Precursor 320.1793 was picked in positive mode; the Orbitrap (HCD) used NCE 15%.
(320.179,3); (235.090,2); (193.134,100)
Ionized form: [M+H]+. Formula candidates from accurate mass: C17H25N3OS (+0.6 ppm), C12H20F3N7 (-3.8 ppm), C12H25F4N3S (+4.7 ppm); 10 CHNOPSFCl formulas within 5 ppm. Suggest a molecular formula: C17H25N3OS. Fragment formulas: 193.134 C11H17N2O+. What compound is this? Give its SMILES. COc1cccc(N2CCN(C(=S)NC3CCCC3)CC2)c1.
